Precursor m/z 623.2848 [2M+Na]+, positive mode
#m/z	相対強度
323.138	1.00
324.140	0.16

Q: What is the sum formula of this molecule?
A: C17H20N2O3
Q: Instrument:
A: Bruker timsTOF Pro 2
Q: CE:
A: 20 eV
Q: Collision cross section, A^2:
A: 225.3
